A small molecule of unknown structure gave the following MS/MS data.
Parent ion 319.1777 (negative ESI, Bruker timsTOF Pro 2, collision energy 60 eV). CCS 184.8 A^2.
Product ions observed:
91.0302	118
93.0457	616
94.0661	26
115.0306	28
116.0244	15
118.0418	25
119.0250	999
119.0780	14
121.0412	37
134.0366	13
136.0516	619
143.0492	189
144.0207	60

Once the [M-H]- adduct is accounted for, M = 319.1777 + 1.0073 = 320.1850 Da.
Of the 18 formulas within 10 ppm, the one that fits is C16H24N4O3 (+0.4 ppm, RDBE 7).
Consistent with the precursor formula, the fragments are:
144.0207 C7H2N3O-, loss of C9H21NO2
136.0516 C6H6N3O-, loss of C10H17NO2
119.0250 C6H3N2O-, loss of C10H20N2O2
93.0457 C5H5N2-, loss of C11H18N2O3
91.0302 C5H3N2-, loss of C11H20N2O3
Fragment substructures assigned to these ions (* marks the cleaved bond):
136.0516 *Nc1ccc(C(N)=O)nc1
119.0250 *c1ccc(C(N)=O)nc1
93.0457 *Nc1ccc(*)nc1
91.0302 *Nc1ccc(*)nc1
The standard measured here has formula C16H24N4O3 and structure CCCOC1CCCN(C(=O)Nc2ccc(C(N)=O)nc2)CC1.
